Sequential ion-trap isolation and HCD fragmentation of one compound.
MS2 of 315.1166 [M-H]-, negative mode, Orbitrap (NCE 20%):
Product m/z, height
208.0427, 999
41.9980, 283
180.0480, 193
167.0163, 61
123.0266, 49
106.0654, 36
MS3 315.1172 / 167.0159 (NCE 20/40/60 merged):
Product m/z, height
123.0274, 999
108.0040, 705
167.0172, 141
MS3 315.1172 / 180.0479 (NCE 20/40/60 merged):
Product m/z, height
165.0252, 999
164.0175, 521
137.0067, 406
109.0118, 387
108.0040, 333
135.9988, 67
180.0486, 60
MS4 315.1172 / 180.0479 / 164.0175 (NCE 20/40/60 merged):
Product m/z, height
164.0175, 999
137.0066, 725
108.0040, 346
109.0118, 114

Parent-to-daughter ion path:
C17H19N2O2S-, minus C8H9NO gives C9H10NOS-, minus CH4 gives C8H6NOS-
Formula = C17H20N2O2S
Smiles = c1cccc(NC(=O)NCC(O)c2ccc(SC)cc2)c1C
